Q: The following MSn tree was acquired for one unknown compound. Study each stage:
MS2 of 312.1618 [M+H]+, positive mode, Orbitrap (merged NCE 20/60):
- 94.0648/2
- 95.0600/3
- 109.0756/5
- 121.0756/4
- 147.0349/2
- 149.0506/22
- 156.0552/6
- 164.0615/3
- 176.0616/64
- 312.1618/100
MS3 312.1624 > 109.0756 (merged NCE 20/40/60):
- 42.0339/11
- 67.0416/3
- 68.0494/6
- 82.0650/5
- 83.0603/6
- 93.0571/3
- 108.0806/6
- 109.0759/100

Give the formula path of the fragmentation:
C17H19FN5+ -(C11H10FN3)-> C6H9N2+
{"formula": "C17H18FN5", "smiles": "Cc1[nH]ncc1C1CCN(c2ncnc3c(F)cccc23)CC1"}
